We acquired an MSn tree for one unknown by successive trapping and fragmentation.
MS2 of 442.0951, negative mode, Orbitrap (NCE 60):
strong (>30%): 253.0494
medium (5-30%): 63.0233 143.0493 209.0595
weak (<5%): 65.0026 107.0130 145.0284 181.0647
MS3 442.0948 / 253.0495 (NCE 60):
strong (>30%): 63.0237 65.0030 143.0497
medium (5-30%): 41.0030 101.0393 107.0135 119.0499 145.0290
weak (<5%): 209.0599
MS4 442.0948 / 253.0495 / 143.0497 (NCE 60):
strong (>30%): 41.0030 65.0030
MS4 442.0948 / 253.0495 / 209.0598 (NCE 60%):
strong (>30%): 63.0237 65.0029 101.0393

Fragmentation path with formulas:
C22H20NO7S-, minus C7H11NO3S gives C15H9O4-, minus CO2 gives C14H9O2-
Adduct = [M-H]-
Formula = C22H21NO7S
Smiles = CSCCC(NC(=O)COc1cc(O)c2c(=O)cc(-c3ccccc3)oc2c1)C(=O)O
